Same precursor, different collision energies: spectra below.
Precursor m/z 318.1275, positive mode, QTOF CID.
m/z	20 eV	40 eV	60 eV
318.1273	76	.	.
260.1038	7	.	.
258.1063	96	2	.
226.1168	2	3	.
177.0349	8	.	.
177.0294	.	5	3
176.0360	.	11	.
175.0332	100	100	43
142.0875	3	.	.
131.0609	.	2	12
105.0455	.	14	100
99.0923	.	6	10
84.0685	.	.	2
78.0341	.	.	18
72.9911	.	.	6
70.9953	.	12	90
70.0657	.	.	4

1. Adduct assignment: [M+H]+
2. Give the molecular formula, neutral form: C16H19N3O2S
3. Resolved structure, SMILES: COC(=O)C1CCCCN1Cc1csc(-c2ccccn2)n1
